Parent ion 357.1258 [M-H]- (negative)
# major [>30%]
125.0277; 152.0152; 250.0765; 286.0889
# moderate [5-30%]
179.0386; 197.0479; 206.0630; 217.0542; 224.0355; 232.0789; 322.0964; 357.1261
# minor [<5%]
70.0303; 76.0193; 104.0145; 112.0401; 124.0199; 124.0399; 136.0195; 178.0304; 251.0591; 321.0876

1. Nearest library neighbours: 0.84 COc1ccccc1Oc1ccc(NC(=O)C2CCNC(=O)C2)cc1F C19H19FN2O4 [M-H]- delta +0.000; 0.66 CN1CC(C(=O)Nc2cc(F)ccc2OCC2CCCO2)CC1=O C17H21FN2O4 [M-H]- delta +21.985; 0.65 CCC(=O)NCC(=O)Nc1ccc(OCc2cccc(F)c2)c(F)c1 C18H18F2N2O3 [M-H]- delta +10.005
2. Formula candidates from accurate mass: C19H19FN2O4 (+0.5 ppm), C19H25ClF2S (-0.8 ppm), C11H20F6N2O4 (+1.0 ppm), C17H18F4N2O2 (+7.4 ppm), C15H23FN4OS2 (+9.3 ppm); 91 CHNOPSFCl formulas within 10 ppm
3. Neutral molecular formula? C19H19FN2O4
4. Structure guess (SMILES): COc1ccccc1Oc1ccc(NC(=O)C2CCC(=O)NC2)cc1F
5. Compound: N-[3-fluoro-4-(2-methoxyphenoxy)phenyl]-6-oxopiperidine-3-carboxamide
6. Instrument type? Bruker timsTOF Pro 2
7. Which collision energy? 40 eV
8. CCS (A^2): 193.3
